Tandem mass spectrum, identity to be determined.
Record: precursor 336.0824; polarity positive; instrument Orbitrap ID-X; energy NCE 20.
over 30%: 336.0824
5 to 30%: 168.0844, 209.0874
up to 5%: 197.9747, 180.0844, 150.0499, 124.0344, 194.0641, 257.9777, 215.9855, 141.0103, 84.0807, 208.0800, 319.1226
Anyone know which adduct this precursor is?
[M+H]+
Suggest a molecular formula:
C17H18ClNO2S
What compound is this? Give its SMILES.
O=C(COc1ccc(Cl)cc1)N1CCC(c2ccsc2)CC1
